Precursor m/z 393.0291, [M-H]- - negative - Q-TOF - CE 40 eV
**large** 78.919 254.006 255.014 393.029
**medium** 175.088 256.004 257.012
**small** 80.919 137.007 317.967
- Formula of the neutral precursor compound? C14H20BrFN2O3S
- SMILES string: O=S(=O)(CCCCF)Nc1cc(N2CCOCC2)ccc1Br
- So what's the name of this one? N-[2-bromo-5-(morpholin-4-yl)phenyl]-4-fluorobutane-1-sulfonamide
